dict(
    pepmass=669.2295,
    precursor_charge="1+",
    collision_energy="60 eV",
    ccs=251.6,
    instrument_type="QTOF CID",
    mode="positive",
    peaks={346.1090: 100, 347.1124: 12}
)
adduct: [2M+Na]+
formula: C16H21NO4S
fragments: 346.1090 C16H21NNaO4S+
rdbe: 7
